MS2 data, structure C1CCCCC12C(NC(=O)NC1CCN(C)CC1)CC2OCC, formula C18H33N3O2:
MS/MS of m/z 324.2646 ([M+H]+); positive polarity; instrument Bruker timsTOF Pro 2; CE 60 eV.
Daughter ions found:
m_z: [98.0965, 70.0651, 79.0542, 77.0383, 141.1028, 93.0699, 96.0810, 91.0543, 67.0544, 83.0729, 95.0854, 81.0698, 69.0698]
rel_int: [100.0, 28.2, 14.8, 13.6, 13.0, 11.9, 9.1, 6.3, 4.3, 2.9, 2.8, 2.5, 2.0]
ann: ["C6H12N+", "C4H8N+", "C6H7+", "C6H5+", "C7H13N2O+", "C7H9+", "C6H10N+", "C7H7+", "C5H7+", "C5H9N+", "C7H11+", "C6H9+", "C5H9+"]
